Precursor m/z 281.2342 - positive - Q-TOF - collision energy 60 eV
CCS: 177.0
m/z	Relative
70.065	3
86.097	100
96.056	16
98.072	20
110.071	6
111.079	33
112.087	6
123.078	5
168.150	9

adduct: [M+H]+
formula: C15H28N4O
fragments: 168.150 C9H18N3+, 110.071 C5H8N3+, 98.072 C4H8N3+, 96.056 C4H6N3+, 86.097 C5H12N+
smiles: CC(C)N(C)CC(=O)Nc1cc(CC(C)(C)C)nn1C
